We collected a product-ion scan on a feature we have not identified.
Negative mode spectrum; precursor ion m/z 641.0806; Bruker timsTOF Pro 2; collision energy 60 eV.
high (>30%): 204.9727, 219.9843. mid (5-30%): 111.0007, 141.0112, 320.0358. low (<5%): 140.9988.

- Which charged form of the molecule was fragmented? [2M-H]-
- Suggest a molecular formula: C12H16ClNO5S
- Known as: 2-(3-chloro-4-methoxybenzenesulfonamido)pentanoic acid
- Connectivity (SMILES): CCCC(NS(=O)(=O)c1ccc(OC)c(Cl)c1)C(=O)O
